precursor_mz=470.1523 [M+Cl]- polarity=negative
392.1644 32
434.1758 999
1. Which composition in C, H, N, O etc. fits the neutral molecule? C21H29N3O5S
2. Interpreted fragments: 434.1758 C21H28N3O5S-; 392.1644 C19H26N3O4S-
3. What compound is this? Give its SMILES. CCc1noc(NC(C)=O)c1-c1ccc(OC)c(S(=O)(=O)NC2CCCCCC2)c1
4. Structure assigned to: N-{4-[3-(CYCLOHEPTYLSULFAMOYL)-4-METHOXYPHENYL]-3-ETHYL-1,2-OXAZOL-5-YL}ACETAMIDE
5. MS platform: Orbitrap ID-X
6. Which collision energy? 15% (normalized)
